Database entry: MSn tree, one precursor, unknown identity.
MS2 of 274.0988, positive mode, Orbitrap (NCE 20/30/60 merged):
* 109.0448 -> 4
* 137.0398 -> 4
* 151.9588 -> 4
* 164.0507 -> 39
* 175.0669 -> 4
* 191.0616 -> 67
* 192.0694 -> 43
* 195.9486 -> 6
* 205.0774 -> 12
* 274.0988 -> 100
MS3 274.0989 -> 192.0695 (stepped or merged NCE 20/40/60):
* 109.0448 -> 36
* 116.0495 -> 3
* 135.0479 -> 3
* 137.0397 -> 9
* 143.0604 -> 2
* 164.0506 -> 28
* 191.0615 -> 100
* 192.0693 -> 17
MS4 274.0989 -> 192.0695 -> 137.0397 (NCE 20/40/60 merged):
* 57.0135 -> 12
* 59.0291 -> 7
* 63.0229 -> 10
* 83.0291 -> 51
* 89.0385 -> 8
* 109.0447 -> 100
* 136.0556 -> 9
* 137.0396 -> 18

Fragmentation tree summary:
C14H13FN3O2+ -(C4H4NO)-> C10H9FN2O+
1. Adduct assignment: [M+H]+
2. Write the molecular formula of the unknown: C14H12FN3O2
3. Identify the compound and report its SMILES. n1occc1COc1cc(F)ccc1-c1ccnn1C
